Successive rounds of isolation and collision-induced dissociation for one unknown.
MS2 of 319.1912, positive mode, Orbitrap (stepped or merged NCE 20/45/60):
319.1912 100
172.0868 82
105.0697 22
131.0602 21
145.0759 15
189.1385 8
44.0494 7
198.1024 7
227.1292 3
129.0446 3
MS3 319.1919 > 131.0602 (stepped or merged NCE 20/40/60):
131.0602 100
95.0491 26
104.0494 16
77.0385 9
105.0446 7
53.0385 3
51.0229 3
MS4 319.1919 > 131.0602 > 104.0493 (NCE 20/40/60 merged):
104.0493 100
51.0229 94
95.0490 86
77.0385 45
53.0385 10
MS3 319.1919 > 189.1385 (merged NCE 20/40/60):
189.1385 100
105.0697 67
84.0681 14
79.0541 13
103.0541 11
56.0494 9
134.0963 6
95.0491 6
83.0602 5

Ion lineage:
C20H23N4+ -(C12H16N2)-> C8H7N2+ -(CHN)-> C7H6N+
C20H23N4+ -(C8H6N2)-> C12H17N2+
Adduct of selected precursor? [M+H]+. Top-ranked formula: C20H22N4. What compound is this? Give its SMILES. c1ccc(CCN2CCN(c3ncnc4ccccc34)CC2)cc1.
